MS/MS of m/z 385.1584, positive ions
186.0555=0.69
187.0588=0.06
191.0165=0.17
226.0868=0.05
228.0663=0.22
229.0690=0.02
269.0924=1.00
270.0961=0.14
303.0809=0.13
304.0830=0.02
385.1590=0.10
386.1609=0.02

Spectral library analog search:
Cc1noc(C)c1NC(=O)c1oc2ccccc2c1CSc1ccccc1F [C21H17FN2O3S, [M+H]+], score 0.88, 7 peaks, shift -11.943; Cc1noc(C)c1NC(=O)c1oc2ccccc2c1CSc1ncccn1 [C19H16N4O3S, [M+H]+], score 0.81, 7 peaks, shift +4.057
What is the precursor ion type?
[M+H]+
Neutral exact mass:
384.1508
Formula:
C21H24N2O3S
Tentative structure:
Cc1noc(C)c1NC(=O)c1oc2ccccc2c1CSC1CCCCC1
MS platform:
Bruker timsTOF Pro 2
Which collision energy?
20 eV
Collision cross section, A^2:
194.7
